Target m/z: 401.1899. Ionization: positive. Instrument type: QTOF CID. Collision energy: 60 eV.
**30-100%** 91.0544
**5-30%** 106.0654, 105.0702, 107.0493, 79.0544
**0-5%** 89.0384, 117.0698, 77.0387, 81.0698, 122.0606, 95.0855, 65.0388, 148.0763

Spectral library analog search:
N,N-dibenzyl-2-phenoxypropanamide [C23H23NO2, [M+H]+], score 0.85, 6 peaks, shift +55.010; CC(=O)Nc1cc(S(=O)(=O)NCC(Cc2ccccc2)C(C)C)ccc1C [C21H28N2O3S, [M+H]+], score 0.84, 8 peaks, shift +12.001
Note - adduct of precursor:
[M+H]+
Candidate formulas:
C15H28N8OS2 (-0.3 ppm), C22H28N2O3S (+1.4 ppm), C20H25FN6S (-4.8 ppm), C15H31ClFN4O3P (+5.0 ppm), C17H26ClFN6O2 (+9.1 ppm); 104 CHNOPSFCl formulas within 10 ppm
Formula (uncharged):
C22H28N2O3S
Formula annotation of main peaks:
106.0654 C7H8N+, 105.0702 C8H9+, 91.0544 C7H7+
To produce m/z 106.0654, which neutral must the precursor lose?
C15H21NO3S
Resolved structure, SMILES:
CC(=O)NCc1ccc(S(=O)(=O)NCC2(c3ccccc3)CCCCC2)cc1
